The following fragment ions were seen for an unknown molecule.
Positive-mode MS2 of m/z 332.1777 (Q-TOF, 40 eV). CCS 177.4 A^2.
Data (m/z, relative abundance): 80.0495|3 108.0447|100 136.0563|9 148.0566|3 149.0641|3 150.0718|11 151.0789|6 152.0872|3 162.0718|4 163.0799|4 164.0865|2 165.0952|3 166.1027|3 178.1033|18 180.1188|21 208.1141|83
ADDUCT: [M+H]+
FORMULA: C18H22FN3O2
SMILES: Cc1[nH]ccc1C(=O)NC(C)c1cc(F)ccc1N1CCOCC1
